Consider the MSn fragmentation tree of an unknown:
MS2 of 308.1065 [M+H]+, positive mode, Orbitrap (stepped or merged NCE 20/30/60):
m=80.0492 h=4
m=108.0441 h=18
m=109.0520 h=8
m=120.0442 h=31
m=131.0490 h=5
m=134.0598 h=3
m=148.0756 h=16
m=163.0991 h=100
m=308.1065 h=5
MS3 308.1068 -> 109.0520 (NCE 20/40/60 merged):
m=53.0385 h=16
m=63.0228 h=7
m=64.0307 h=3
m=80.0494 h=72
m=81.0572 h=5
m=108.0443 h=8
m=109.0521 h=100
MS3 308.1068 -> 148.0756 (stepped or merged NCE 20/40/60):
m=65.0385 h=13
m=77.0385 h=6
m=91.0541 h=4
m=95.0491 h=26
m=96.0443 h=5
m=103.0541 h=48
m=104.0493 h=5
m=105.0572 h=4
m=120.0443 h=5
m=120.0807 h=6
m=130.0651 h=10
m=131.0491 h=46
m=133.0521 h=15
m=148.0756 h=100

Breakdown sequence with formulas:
C14H18N3O3S+ -(C8H11N2O2S)-> C6H7NO+
C14H18N3O3S+ -(C5H8N2O2S)-> C9H10NO+
FORMULA	C14H17N3O3S
SMILES	c1ccc2c(c1)OC(CC)CN2S(=O)(=O)c1cn(C)cn1
